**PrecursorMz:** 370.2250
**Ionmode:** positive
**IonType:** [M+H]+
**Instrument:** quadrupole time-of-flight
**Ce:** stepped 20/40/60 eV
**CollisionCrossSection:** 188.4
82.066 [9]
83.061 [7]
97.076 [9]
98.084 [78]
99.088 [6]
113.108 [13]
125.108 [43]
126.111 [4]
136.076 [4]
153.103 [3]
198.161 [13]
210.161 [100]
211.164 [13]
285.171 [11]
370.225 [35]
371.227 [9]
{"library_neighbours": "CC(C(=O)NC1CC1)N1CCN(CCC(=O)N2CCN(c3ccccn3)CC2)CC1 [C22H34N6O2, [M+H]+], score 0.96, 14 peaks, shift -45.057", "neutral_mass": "369.2165", "formula": "C20H27N5O2", "fragments": "285.171 C16H21N4O+; 210.161 C11H20N3O+; 198.161 C10H20N3O+; 125.108 C7H13N2+; 113.108 C6H13N2+; 98.084 C5H10N2+; 97.076 C5H9N2+; 82.066 C5H8N+", "name": "N-cyclopropyl-2-{4-[2-(3-phenyl-1,2,4-oxadiazol-5-yl)ethyl]piperazin-1-yl}propanamide", "smiles": "CC(C(=O)NC1CC1)N1CCN(CCc2nc(-c3ccccc3)no2)CC1"}
